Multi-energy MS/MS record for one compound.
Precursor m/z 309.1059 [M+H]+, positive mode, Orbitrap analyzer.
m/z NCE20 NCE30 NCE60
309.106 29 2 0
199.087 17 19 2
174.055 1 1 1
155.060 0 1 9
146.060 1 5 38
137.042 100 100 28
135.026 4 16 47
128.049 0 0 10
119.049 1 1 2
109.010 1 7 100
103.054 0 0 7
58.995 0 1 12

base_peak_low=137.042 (C8H9S+); base_peak_high=109.010 (C6H5S+)
Dominant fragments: 199.087 C12H11N2O+; 137.042 C8H9S+; 135.026 C8H7S+; 128.049 C9H6N+; 109.010 C6H5S+; 58.995 C2H3S+. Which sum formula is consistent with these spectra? C18H16N2OS. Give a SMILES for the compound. C(CSc1ccccc1)NC(=O)c1ccc2ccccc2n1.
